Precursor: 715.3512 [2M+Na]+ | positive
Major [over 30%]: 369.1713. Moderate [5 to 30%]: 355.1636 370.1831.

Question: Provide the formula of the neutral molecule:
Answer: C18H23FN4O2
Question: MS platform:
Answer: Bruker timsTOF Pro 2
Question: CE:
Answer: 20 eV
Question: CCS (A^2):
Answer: 250.4
